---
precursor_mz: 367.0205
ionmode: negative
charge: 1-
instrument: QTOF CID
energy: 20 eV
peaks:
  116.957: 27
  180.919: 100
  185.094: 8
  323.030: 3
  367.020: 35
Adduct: [M-H]-
Neutral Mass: 368.0267
Precursor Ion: C12H16ClN2O5S2-
Formula: C12H17ClN2O5S2
Smiles: c1cc(S(=O)(=O)NCC(=O)NC(CCCC)C(=O)O)sc1Cl
Name: (2S)-2-[2-(5-chlorothiophene-2-sulfonamido)acetamido]hexanoic acid
